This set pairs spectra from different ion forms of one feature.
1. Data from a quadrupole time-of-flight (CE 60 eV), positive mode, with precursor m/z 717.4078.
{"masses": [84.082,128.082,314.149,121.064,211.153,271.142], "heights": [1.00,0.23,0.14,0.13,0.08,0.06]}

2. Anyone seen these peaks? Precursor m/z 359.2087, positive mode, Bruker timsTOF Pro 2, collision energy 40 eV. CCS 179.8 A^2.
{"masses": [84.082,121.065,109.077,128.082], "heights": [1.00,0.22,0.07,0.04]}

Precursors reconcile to 358.2003 from 717.4078 as [2M+H]+, 358.2014 from 359.2087 as [M+H]+.
Q: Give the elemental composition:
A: C19H26N4O3
Q: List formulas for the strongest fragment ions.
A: from the [2M+H]+ precursor, 314.149 C17H20N3O3+, 128.082 C5H10N3O+, 121.064 C8H9O+, 84.082 C5H10N+
Q: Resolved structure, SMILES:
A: COc1ccc(CC(=O)N2CCCCC2c2nnc(CN(C)C)o2)cc1
